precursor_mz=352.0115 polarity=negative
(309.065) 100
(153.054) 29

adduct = [M+Cl]-
formula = C16H16BrNO
instrument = Orbitrap ID-X
collision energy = NCE 45%
